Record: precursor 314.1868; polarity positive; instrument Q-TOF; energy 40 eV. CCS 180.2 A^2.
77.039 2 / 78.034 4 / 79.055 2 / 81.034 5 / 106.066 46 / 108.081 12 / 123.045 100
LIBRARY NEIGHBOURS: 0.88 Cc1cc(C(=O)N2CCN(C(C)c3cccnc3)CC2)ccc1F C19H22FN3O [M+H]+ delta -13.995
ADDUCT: [M+H]+
NEUTRAL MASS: 313.1790
CANDIDATE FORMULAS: C11H23N9S (-0.6 ppm), C18H23N3O2 (+1.6 ppm), C16H22F3N3 (+9.4 ppm); 26 CHNOPSFCl formulas within 10 ppm
FORMULA: C18H23N3O2
GROUPS: amide, tertiary amine, pyridine, piperazine, furan
NAME: 1-(2,5-dimethylfuran-3-carbonyl)-4-[1-(pyridin-3-yl)ethyl]piperazine
SMILES: C1CN(C(C)c2cccnc2)CCN1C(=O)c1cc(C)oc1C
